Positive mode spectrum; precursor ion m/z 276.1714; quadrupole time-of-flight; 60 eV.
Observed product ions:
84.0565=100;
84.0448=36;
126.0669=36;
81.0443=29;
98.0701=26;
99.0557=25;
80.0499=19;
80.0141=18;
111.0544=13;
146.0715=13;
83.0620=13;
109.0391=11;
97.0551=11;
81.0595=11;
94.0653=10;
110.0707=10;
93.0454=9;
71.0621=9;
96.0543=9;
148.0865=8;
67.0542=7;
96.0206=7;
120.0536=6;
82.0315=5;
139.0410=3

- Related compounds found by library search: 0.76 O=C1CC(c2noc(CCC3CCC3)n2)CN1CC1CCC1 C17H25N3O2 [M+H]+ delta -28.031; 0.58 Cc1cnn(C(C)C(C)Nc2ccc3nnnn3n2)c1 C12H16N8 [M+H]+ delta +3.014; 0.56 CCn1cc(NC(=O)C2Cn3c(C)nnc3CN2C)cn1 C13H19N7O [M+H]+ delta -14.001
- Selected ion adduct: [M+H]+
- Molecular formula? C15H21N3O2
- What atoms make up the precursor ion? C15H22N3O2+
- Assign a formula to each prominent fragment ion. 146.0715 C8H8N3+; 126.0669 C5H8N3O+; 111.0544 C5H7N2O+; 109.0391 C5H5N2O+; 84.0448 C4H6NO+; 81.0443 C4H5N2+; 80.0499 C5H6N+; 80.0141 C4H2NO+
- From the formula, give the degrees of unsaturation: 7
- Can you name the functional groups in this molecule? lactam
- Assigned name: 4-(5-cyclobutyl-1,2,4-oxadiazol-3-yl)-1-(cyclobutylmethyl)pyrrolidin-2-one
- What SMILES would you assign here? O=C1CC(c2noc(C3CCC3)n2)CN1CC1CCC1
